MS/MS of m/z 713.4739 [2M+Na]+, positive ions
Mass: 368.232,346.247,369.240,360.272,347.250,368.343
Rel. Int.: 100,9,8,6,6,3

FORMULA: C20H31N3O2
RDBE: 7
INSTRUMENT: Bruker timsTOF Pro 2
COLLISION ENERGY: 20 eV
CCS: 266.8
